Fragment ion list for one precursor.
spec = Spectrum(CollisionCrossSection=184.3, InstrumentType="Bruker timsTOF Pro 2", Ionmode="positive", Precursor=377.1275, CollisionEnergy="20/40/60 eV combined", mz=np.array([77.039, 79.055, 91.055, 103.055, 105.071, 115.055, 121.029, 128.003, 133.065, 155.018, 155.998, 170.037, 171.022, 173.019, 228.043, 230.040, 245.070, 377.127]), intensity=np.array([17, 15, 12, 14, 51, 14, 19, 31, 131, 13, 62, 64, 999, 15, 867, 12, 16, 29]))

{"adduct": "[M+H]+", "neutral_mass": "376.1190", "precursor_ion": "C19H22ClN2O4+", "fragments": "171.022 C8H8ClO2+; 170.037 C8H9ClNO+; 155.998 C7H5ClO2+; 133.065 C9H9O+; 128.003 C6H5ClO+; 105.071 C8H9+", "formula": "C19H21ClN2O4", "rdbe": "10", "groups": "amide; alcohol; methoxy; secondary amine; benzene ring; aryl chloride", "smiles": "COc1cc(CNC2c3ccccc3CC2O)cc(Cl)c1OCC(N)=O"}
